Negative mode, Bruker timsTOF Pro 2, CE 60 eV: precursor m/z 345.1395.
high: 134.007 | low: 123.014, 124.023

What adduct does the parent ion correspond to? [M-H]-
Formula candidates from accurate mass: C17H22N4O2S (+1.2 ppm), C14H23FN4O3S (-2.1 ppm), C9H18F4N8O2 (-6.1 ppm), C14H23ClF4N2O (+9.5 ppm); 69 CHNOPSFCl formulas within 10 ppm
Top-ranked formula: C17H22N4O2S
What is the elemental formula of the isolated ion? C17H21N4O2S-
Which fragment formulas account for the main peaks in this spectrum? 134.007 C7H4NS-
Annotation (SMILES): CC(=O)NCCNC(=O)N1CCCCC1c1nc2ccccc2s1
